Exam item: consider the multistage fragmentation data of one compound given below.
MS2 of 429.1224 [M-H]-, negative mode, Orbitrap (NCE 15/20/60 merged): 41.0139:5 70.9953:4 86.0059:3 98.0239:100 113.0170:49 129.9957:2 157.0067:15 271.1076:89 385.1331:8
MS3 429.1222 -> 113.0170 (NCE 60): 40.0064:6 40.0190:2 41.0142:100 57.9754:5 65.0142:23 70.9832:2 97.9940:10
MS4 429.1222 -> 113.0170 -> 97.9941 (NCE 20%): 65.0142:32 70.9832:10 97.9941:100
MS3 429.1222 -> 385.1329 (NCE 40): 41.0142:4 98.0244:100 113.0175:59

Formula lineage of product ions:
C20H21N4O5S- -(C16H16N2O5)-> C4H5N2S- -(CH3)-> C3H2N2S-
C20H21N4O5S- -(CO2)-> C19H21N4O3S-
{"formula": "C20H22N4O5S", "smiles": "COc1ccc2[nH]cc(CCNC(=O)c3sc(NC(=O)CCC(=O)O)nc3C)c2c1", "name": "EiM08-26631"}
